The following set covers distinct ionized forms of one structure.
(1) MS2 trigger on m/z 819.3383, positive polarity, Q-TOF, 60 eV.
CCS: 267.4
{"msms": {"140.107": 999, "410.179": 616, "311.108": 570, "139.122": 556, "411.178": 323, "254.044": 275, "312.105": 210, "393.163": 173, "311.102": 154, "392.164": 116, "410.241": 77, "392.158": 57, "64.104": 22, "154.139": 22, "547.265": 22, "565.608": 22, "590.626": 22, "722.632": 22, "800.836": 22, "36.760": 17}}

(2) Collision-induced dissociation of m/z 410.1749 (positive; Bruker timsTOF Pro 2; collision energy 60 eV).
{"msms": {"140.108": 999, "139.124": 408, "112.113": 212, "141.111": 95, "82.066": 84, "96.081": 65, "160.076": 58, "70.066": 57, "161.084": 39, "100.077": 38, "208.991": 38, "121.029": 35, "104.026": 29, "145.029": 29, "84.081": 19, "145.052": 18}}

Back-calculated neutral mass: 409.1655 from 819.3383 as [2M+H]+; 409.1676 from 410.1749 as [M+H]+.
{"formula": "C19H27N3O5S", "fragments": "from the [M+H]+ precursor, 140.108 C8H14NO+; 139.124 C8H15N2+; 112.113 C7H14N+; 96.081 C6H10N+; 82.066 C5H8N+", "smiles": "CC(CNC(=O)c1ccc(S(=O)(=O)CC(=O)N(C)C)cc1)N1CCCCC1=O"}
